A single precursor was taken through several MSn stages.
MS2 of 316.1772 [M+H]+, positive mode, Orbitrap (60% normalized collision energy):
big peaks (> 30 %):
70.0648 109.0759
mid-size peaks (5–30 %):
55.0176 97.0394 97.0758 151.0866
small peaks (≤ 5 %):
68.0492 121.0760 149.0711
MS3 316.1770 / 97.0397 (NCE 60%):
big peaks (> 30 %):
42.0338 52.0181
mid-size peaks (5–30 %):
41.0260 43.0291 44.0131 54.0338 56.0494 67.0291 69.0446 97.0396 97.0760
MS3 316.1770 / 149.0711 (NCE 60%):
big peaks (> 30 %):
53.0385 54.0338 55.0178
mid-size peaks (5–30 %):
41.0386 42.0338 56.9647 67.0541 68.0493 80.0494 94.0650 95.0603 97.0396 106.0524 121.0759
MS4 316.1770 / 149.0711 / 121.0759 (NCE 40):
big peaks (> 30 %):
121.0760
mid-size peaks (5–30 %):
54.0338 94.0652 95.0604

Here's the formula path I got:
C16H22N5O2+, minus C12H17N3O gives C4H5N2O+
C16H22N5O2+, minus C8H13N3O gives C8H9N2O+, minus CO gives C7H9N2+
formula	C16H21N5O2
smiles	Cc1n[nH]c(C)c1CCC(=O)N1CCC(Oc2cccnn2)C1
